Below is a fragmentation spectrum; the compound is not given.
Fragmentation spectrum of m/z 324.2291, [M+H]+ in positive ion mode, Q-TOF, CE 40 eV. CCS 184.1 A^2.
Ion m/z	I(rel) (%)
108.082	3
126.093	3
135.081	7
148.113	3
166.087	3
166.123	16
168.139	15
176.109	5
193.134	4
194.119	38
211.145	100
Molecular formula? C17H29N3O3
Structural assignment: N1(C(=O)CN2CCC(C3OCCC3C(N)=O)CC2)CCCCC1
Proposed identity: (2R,3S)-2-{1-[2-oxo-2-(piperidin-1-yl)ethyl]piperidin-4-yl}oxolane-3-carboxamide
